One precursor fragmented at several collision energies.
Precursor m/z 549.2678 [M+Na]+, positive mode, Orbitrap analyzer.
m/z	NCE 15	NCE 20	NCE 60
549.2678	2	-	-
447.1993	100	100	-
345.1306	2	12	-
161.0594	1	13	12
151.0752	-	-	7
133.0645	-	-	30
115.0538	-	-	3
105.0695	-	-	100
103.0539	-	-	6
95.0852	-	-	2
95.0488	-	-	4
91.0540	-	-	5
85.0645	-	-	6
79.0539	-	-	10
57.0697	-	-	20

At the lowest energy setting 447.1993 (C22H32NaO8+) is the base peak; at the highest, 105.0695 (C8H9+) is.
FORMULA	C27H42O10
CLASS	Tetracarboxylic acids and derivatives
SMILES	CC(=O)OC1CC2C(COC(=O)CC(C)C)=COC(OC(=O)CC(C)C)C2C1(O)COC(=O)CC(C)C
